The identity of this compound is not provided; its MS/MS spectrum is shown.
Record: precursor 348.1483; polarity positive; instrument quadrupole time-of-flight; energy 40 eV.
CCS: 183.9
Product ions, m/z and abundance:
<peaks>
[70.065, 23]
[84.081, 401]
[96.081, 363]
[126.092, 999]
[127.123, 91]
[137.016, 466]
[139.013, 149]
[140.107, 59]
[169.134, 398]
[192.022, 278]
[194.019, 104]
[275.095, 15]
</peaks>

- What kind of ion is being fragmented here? [M+H]+
- Neutral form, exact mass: 347.1401
- State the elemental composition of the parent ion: C18H23ClN3O2+
- Annotate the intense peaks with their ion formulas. 192.022 C10H7ClNO+, 169.134 C9H17N2O+, 140.107 C8H14NO+, 127.123 C7H15N2+, 126.092 C7H12NO+, 96.081 C6H10N+, 84.081 C5H10N+
- Composition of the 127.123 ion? C7H15N2+
- If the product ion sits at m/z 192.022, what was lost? C8H16N2O
- Which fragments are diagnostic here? 84.081 = tetrahydropyridinium (piperidine type)
- Formula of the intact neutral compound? C18H22ClN3O2
- Sum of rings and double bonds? 9
- Structural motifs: amide, tertiary amine, benzene ring, piperidine, aryl chloride
- Enter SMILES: CC(=O)N(C)C1CCN(Cc2ncc(-c3ccccc3Cl)o2)CC1
